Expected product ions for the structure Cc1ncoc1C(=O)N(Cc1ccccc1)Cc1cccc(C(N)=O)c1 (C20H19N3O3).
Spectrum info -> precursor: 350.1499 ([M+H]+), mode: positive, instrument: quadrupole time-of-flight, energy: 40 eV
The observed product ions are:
STRONG (>30%):
91.054 119.050
MEDIUM (5-30%):
110.024 117.070 134.061 145.066 172.076 173.060
Ion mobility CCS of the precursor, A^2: 177.5
